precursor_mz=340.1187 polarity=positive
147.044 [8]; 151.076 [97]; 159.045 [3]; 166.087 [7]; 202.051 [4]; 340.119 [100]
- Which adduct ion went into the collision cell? [M+H]+
- Write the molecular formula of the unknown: C19H17NO5
- Chemical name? N-[(3,4-dimethoxyphenyl)methyl]-4-oxo-4H-chromene-2-carboxamide
- Structure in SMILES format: COc1ccc(CNC(=O)c2cc(=O)c3ccccc3o2)cc1OC
- Instrument: Bruker timsTOF Pro 2
- Which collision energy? 20 eV
- CCS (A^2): 188.4
